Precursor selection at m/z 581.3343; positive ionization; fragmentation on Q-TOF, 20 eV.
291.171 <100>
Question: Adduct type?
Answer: [2M+H]+
Question: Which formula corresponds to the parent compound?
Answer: C16H22N2O3
Question: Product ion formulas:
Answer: 291.171 C16H23N2O3+
